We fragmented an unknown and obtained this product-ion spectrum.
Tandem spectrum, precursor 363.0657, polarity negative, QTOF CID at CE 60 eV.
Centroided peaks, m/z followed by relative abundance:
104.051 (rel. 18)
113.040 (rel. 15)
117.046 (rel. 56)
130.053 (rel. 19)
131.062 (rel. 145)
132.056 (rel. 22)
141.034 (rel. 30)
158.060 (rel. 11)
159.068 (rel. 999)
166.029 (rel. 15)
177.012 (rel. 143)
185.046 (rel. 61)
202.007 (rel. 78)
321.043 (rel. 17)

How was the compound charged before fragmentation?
[M-H]-
Elemental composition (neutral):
C19H13ClN4O2
Can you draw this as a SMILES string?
O=C(Nc1cccc(-c2nnc[nH]2)c1)c1cc(Cl)c2ccccc2c1O
Which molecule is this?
4-chloro-1-hydroxy-N-[3-(4H-1,2,4-triazol-3-yl)phenyl]naphthalene-2-carboxamide
